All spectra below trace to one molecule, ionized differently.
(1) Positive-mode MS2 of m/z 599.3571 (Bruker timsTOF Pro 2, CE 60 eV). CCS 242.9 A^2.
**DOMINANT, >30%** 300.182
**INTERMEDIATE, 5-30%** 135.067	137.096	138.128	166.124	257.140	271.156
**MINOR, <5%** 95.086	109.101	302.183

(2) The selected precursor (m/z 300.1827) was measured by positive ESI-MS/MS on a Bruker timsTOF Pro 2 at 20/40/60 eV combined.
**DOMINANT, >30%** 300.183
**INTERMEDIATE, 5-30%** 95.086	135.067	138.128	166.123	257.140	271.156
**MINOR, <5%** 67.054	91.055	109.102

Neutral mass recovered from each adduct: 299.1749 from 599.3571 as [2M+H]+, 299.1754 from 300.1827 as [M+H]+.
- Molecular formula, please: C16H21N5O
- Which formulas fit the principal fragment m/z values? from the [M+H]+ precursor, 271.156 C15H19N4O+, 257.140 C14H17N4O+, 138.128 C9H16N+, 135.067 C6H7N4+, 95.086 C7H11+
- Best-matching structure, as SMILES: Cc1cncnc1-c1noc(C2CNCC23CCCCC3)n1
